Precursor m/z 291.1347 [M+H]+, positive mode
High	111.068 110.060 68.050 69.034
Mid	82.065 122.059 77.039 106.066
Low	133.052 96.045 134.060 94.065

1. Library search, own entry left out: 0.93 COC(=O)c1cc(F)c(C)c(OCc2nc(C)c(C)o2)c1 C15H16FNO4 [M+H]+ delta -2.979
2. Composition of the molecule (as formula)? C15H18N2O4
3. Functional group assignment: amide, methoxy, benzene ring
4. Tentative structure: COCC(=O)Nc1ccc(OCc2nc(C)c(C)o2)cc1
5. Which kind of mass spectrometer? Bruker timsTOF Pro 2
6. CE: 60 eV
7. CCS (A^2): 172.1
